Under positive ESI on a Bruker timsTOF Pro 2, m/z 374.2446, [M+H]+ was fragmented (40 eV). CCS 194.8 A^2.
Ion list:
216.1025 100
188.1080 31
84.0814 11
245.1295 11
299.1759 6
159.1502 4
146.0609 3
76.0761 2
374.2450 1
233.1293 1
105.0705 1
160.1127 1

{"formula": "C21H31N3O3", "smiles": "c1(C)cc(N2CCC(C(=O)N3CCC(OCCCN)CC3)C2=O)ccc1C"}
